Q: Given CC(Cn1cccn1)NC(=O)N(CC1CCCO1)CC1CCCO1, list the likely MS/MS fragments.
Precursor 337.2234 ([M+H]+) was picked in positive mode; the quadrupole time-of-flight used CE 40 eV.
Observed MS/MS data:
strong (>30%): 85.065 [C5H9O+] 109.077 [C6H9N2+] 152.083 [C7H10N3O+] 186.150 [C10H20NO2+]
medium (5-30%): 102.092 [C5H12NO+] 184.134 [C10H18NO2+] 185.130 [C9H17N2O2+] 269.186 [C14H25N2O3+]
Collision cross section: 180.2
